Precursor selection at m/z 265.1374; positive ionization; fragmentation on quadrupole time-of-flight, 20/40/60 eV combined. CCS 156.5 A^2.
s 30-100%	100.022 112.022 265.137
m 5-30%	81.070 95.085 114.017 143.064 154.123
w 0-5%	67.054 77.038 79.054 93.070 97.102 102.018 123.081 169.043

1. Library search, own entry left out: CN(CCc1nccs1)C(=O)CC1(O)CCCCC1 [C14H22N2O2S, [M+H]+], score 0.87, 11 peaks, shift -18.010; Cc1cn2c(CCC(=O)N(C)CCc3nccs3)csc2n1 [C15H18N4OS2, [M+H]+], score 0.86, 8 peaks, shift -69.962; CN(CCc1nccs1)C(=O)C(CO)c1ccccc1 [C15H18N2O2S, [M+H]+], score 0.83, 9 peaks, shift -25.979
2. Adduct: [M+H-H2O]+
3. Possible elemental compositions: C14H22N2O2S (+1.7 ppm), C13H24ClFO3 (+3.1 ppm), C12H24FO4P (+3.8 ppm), C13H27ClO2S (-4.8 ppm), C14H19FN2O3 (+9.6 ppm); 21 CHNOPSFCl formulas within 10 ppm
4. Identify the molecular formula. C14H22N2O2S
5. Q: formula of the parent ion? C14H21N2OS+
6. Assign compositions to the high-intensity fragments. 154.123 C9H16NO+, 112.022 C5H6NS+, 100.022 C4H6NS+
7. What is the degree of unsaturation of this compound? 5
8. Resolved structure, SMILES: CN(CCc1nccs1)C(=O)CC1CCCCC1O
